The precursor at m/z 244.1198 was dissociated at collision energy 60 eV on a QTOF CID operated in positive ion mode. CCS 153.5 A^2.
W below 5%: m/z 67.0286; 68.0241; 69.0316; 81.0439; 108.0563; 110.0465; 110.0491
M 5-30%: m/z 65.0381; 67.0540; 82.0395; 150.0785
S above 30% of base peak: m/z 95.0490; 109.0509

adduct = [M+H]+
candidate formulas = C12H13N5O (+2.1 ppm), C10H18N3O2P (-4.7 ppm), C11H17NO5 (+7.6 ppm), C9H19F2NO2S (+8.5 ppm); 11 CHNOPSFCl formulas within 10 ppm
formula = C12H13N5O
fragments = 150.0785 C6H8N5+, 95.0490 C6H7O+, 69.0316 C4H5O+, 67.0540 C5H7+, 65.0381 C5H5+
name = N-[1-(furan-2-yl)ethyl]-5-methyl-[1,2,4]triazolo[1,5-a]pyrimidin-7-amine
smiles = Cc1cc(NC(C)c2ccco2)n2ncnc2n1
